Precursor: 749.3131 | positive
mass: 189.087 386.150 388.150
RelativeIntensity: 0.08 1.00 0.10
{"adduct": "[2M+Na]+", "formula": "C18H25N3O3S", "instrument": "Bruker timsTOF Pro 2", "collision_energy": "60 eV", "ccs": "271.6"}
